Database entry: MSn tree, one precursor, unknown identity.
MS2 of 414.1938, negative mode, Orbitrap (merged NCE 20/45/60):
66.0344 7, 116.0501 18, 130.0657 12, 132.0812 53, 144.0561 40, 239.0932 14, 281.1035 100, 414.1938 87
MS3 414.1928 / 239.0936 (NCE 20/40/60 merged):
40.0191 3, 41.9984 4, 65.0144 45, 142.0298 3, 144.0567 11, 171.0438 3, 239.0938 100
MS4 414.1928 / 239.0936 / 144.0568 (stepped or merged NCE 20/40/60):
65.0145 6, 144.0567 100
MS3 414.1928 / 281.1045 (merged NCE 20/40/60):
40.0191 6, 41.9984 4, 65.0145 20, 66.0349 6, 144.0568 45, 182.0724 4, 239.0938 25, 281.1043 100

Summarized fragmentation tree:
C24H24N5O2-, minus C11H13NO gives C13H11N4O-, minus C5H5NO gives C8H6N3-
C24H24N5O2-, minus C9H11N gives C15H13N4O2-
1. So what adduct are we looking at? [M-H]-
2. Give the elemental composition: C24H25N5O2
3. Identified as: 2-METHYL-1-{1-[5-(PYRIDIN-4-YL)-1H-PYRAZOLE-3-CARBONYL]PIPERIDINE-4-CARBONYL}-2,3-DIHYDRO-1H-INDOLE
4. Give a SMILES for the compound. CC1Cc2ccccc2N1C(=O)C1CCN(C(=O)c2cc(-c3ccncc3)n[nH]2)CC1
